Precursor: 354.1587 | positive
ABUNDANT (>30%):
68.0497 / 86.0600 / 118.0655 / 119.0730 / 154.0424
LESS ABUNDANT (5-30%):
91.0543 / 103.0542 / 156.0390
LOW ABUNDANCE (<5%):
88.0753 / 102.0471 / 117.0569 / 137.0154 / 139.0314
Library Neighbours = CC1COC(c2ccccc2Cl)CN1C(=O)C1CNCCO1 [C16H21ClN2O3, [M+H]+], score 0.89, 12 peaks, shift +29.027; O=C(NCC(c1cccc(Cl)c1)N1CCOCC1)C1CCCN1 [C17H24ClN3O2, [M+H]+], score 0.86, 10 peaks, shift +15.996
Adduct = [M+H]+
Formula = C17H24ClN3O3
Precursor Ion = C17H25ClN3O3+
Fragments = 154.0424 C8H9ClN+, 119.0730 C8H9N+, 118.0655 C8H8N+, 103.0542 C8H7+, 91.0543 C7H7+, 88.0753 C4H10NO+, 86.0600 C4H8NO+, 68.0497 C4H6N+
Smiles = O=C(NCC(c1cccc(Cl)c1)N1CCOCC1)C1CC(O)CN1
Name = N-[2-(3-chlorophenyl)-2-(morpholin-4-yl)ethyl]-4-hydroxypyrrolidine-2-carboxamide
Instrument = Bruker timsTOF Pro 2
Collision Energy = 60 eV
Ccs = 182.7
